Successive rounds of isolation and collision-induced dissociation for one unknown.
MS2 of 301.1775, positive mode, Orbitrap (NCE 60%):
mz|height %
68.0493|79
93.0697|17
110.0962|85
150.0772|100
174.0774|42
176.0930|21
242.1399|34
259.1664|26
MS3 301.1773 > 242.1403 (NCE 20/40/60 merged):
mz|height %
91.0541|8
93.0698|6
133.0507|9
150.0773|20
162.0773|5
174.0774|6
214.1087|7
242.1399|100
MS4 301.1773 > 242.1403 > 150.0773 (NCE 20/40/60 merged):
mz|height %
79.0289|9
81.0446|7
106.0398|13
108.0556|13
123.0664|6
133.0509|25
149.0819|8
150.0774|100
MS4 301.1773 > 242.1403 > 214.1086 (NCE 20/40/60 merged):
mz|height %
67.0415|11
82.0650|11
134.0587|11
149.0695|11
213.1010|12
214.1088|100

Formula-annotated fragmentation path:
C15H21N6O+ -(C2H5NO)-> C13H16N5+ -(C7H8)-> C6H8N5+
C15H21N6O+ -(C2H5NO)-> C13H16N5+ -(C2H4)-> C11H12N5+
{"adduct": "[M+H]+", "formula": "C15H20N6O", "smiles": "CC(=O)N1CC2CC(C)N(c3ncnc4ncn(C)c34)C2C1"}
